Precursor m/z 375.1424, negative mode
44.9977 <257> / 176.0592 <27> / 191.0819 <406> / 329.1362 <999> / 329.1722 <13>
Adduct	[M+HCOO]-
Neutral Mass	330.1440
Formula	C15H18N6O3
Fragments	329.1362 C15H17N6O3-; 191.0819 C10H11N2O2-
Groups	lactam; methoxy; urea; benzene ring
Smiles	COc1cc2c(cc1NC(=O)NCc1cnn(C)n1)NC(=O)CC2
Instrument	Orbitrap ID-X
Collision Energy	15% (normalized)
